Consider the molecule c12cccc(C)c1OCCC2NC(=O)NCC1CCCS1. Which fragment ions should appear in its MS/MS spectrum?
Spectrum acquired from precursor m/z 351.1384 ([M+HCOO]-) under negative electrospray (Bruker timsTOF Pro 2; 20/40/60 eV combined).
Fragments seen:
strong (>30%): 107.0493 116.0532 162.0918 305.1316
medium (5-30%): 132.0448 134.0625 142.0329
weak (<5%): 106.0415 134.0589
CCS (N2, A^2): 200.2
